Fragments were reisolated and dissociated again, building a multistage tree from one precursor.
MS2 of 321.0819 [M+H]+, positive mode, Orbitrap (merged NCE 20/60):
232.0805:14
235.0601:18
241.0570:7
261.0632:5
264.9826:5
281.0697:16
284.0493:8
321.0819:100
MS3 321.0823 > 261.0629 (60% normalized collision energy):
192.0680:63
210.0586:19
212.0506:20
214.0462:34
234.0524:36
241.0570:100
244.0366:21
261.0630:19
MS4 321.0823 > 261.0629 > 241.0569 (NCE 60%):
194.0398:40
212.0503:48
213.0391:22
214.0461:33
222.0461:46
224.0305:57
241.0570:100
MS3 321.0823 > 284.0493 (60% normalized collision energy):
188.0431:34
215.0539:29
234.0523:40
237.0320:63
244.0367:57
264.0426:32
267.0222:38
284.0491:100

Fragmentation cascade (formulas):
C14H11F6N2+ -(F3H3)-> C14H8F3N2+ -(FH)-> C14H7F2N2+
C14H11F6N2+ -(FH4N)-> C14H7F5N+
FORMULA	C14H10F6N2
SMILES	Nc1ccc(-c2ccc(N)cc2C(F)(F)F)c(C(F)(F)F)c1
